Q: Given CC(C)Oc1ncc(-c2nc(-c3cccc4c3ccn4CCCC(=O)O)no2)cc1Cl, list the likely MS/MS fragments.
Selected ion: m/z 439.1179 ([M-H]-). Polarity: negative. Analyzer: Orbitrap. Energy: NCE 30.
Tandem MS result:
big peaks, > 30 %: 353.0797
mid-size peaks, 5–30 %: 155.0483,156.0560,268.0274,274.0485,284.1396,311.0330
small peaks, ≤ 5 %: 275.0560,310.0252
